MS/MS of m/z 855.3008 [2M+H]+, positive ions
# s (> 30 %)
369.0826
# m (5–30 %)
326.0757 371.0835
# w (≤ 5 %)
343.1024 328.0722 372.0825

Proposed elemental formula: C21H22FN5O2S
Proposed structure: Cc1ccc(-n2c(SCC(=O)NC(=O)NC(C)C)nnc2-c2ccccc2F)cc1
Which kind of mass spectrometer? Bruker timsTOF Pro 2
Which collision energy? 60 eV
Collision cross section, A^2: 286.1
